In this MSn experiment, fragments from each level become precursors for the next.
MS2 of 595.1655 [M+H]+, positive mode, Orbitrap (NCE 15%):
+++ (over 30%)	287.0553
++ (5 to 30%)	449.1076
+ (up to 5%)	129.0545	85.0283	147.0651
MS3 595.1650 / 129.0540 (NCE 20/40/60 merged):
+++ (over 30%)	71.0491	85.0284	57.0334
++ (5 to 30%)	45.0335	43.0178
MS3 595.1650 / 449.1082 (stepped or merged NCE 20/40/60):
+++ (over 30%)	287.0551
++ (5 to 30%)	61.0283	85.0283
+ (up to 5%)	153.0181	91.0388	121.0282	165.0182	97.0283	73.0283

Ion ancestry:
C27H31O15+, minus C21H22O12 gives C6H9O3+
C27H31O15+, minus C6H10O4 gives C21H21O11+
FORMULA	C27H30O15
CLASS	Flavonoids / Flavonoid glycosides
NP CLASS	Shikimates and Phenylpropanoids > Flavonoids > Flavonols
SMILES	CC1OC(OCC2OC(Oc3c(-c4ccc(O)cc4)oc4cc(O)cc(O)c4c3=O)C(O)C(O)C2O)C(O)C(O)C1O
REPORTED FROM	Ginkgo biloba, Camellia sinensis, Prunus avium, Morinda morindoides, among others
